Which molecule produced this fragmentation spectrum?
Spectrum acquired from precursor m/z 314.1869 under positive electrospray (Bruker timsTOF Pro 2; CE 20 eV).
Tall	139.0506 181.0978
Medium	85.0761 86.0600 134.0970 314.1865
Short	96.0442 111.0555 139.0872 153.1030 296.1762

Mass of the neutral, [M+H]+ basis: 314.1869 - 1.0073 = 313.1796 Da
Formula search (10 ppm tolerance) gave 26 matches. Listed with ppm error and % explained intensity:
C15H24FN3O3 -1.7 ppm, 100%
C18H23N3O2 +1.9 ppm, 100%
C13H24ClN7 +4.6 ppm, 87%
C15H27N3O2S -8.9 ppm, 97%
Equal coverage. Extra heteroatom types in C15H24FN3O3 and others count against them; C18H23N3O2 stands (+1.9 ppm, RDBE 9).
Peak-by-peak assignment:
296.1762 C18H22N3O+, loss of water (H2O)
181.0978 C9H13N2O2+, loss of C9H11N
139.0506 C6H7N2O2+, loss of C12H17N
134.0970 C9H12N+, loss of C9H12N2O2
96.0442 C5H6NO+, loss of C13H18N2O
86.0600 C4H8NO+, loss of C14H16N2O
85.0761 C4H9N2+, loss of C14H15NO2
These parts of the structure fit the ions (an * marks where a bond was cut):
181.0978 *C(=O)CCCc1nc(CCC)no1
139.0506 *C(=O)CCCc1nc(*)no1
134.0970 *Nc1ccc2c(c1)CCC2
86.0600 *CCCC(=O)N*
It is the C18H23N3O2 compound drawn as CCCc1noc(CCCC(=O)Nc2ccc3c(c2)CCC3)n1.
